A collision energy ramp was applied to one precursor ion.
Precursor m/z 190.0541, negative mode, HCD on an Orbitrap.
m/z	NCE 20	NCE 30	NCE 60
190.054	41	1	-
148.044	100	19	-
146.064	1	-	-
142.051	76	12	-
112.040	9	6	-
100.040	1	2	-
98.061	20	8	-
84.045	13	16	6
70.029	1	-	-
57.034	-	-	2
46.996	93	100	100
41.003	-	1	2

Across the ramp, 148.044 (C5H10NO2S-) is the base peak at the low end and 46.996 (CH3S-) at the high end.
ADDUCT: [M-H]-
FRAGMENTS: 148.044 C5H10NO2S-, 142.051 C6H8NO3-, 98.061 C5H8NO-, 84.045 C4H6NO-, 46.996 CH3S-
FORMULA: C7H13NO3S
SMILES: CSCCC(NC(C)=O)C(=O)O
NAME: N-Acetyl-L-methionine
